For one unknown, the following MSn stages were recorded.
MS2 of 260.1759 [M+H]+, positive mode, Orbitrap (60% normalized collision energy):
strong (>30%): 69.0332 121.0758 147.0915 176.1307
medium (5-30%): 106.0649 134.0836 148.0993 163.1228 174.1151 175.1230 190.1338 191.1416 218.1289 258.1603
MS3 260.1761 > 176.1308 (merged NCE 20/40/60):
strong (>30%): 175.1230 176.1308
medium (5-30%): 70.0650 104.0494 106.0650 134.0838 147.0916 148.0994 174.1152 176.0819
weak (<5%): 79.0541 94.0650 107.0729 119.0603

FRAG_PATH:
C15H22N3O+ -(C4H6NO)-> C11H16N2+
What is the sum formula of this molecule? C15H21N3O
Structure, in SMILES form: Cc1cc(CNC(=O)C2CC2)cc(N2CCCC2)n1
